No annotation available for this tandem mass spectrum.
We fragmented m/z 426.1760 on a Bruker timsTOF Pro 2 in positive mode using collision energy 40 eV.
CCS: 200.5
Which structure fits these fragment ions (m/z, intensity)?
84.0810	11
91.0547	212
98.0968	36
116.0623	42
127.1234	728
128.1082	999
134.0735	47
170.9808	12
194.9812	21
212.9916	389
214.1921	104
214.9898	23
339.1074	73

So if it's [M+H]+, the molecule itself is 426.1760 - 1.0073 = 425.1687 Da.
The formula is C20H32BrN3O2 (+2.2 ppm, RDBE 6).
Interpretation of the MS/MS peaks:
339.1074 C16H24BrN2O+, loss of morpholine (C4H9NO)
214.1921 C11H24N3O+, loss of C9H9BrO
212.9916 C9H10BrO+, loss of C11H23N3O
128.1082 C7H14NO+, loss of C13H19BrN2O
127.1234 C7H15N2+, loss of C13H18BrNO2
Note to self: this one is CC(CN1CCOCC1)N1CCN(C(C)(CO)c2ccc(Br)cc2)CC1, C20H32BrN3O2.
